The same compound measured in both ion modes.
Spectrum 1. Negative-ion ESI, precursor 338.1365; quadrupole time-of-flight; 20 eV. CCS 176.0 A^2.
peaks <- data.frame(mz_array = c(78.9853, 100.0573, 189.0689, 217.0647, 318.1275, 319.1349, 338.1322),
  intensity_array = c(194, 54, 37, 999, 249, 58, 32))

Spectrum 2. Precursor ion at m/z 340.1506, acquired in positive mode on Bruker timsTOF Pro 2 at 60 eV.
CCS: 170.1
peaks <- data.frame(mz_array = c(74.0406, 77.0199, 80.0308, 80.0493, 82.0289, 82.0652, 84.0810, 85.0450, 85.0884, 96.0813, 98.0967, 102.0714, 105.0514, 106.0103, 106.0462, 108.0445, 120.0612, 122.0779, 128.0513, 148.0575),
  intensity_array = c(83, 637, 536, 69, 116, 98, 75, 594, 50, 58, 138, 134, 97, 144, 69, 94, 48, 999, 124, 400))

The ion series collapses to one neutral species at 339.1438 from 338.1365 as [M-H]-; 339.1433 from 340.1506 as [M+H]+.
1. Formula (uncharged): C13H23F2N3O3S
2. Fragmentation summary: from the [M+H]+ precursor, 148.0575 C6H8F2NO+, 122.0779 C5H10F2N+, 85.0450 C5H6F+, 80.0308 C2H4F2N+, 77.0199 C3H3F2+
3. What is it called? (2S)-2-(difluoromethyl)-N-[(1-methanesulfonylpiperidin-4-yl)methyl]pyrrolidine-1-carboxamide
4. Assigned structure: CS(=O)(=O)N1CCC(CNC(=O)N2CCCC2C(F)F)CC1
